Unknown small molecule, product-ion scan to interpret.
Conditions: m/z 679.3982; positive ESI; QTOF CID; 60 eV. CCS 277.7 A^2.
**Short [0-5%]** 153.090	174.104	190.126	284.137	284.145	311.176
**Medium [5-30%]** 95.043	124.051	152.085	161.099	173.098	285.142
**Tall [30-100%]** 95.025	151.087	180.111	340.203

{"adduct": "[2M+H]+", "formula": "C20H25N3O2", "smiles": "COc1ccc(C2=CCN(C(=O)c3cnn(C(C)(C)C)c3)CC2)cc1"}
